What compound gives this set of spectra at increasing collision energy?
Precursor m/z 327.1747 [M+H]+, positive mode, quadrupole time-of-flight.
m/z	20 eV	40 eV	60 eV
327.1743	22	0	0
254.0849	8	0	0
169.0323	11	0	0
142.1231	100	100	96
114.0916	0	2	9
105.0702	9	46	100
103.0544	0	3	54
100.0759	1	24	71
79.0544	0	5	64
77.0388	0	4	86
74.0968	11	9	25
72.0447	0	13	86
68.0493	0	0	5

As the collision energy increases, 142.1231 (C8H16NO+) gives way to 105.0702 (C8H9+) as the dominant ion.
1. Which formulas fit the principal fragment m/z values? 169.0323 C8H9O2S+, 142.1231 C8H16NO+, 105.0702 C8H9+, 103.0544 C8H7+, 100.0759 C5H10NO+, 77.0388 C6H5+, 74.0968 C4H12N+, 72.0447 C3H6NO+
2. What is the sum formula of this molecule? C16H26N2O3S
3. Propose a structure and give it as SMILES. CCN(CC)C(=O)CCCNS(=O)(=O)c1ccc(C)cc1C
